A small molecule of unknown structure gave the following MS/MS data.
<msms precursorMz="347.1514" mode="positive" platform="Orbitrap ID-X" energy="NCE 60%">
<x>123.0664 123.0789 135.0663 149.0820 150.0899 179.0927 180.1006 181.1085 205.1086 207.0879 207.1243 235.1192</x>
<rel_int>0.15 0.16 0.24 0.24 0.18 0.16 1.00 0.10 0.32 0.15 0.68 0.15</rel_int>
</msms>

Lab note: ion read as [M+H]+, so M = 347.1514 - 1.0073 = 346.1441 Da.
Candidates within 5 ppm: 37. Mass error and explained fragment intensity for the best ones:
C17H19FN4O3 0.0 ppm, 100%
C10H19FN10OS -2.0 ppm, 100%
C14H20F2N4O4 -3.3 ppm, 100%
C20H18N4O2 +3.3 ppm, 100%
C10H16F2N10O2 +4.5 ppm, 100%
Both C17H19FN4O3 and C20H18N4O2 account for the product ions equally. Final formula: C17H19FN4O3 (0.0 ppm, RDBE 10).
Reading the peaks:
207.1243 C10H15N4O+, loss of C7H5FO2
205.1086 C10H13N4O+, loss of C7H7FO2
180.1006 C8H12N4O+, loss of C9H8FO2
149.0820 C7H9N4+, loss of C10H11FO3
135.0663 C6H7N4+, loss of C11H13FO3
The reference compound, C(=O)(Nc1cc(N2CCOCC2)ncn1)C(C)Oc1ccc(F)cc1, has the formula C17H19FN4O3.
